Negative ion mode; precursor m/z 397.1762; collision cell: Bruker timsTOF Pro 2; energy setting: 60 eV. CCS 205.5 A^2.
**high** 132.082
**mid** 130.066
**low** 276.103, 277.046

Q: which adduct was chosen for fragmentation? [M+HCOO]-
Determine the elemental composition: C21H24N2O3
What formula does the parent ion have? C22H25N2O5-
Which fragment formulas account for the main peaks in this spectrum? 276.103 C18H14NO2-; 132.082 C9H10N-; 130.066 C9H8N-
Identify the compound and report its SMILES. COc1ccc(C(CC(=O)Nc2ccc3c(c2)CCC3)NC(C)=O)cc1
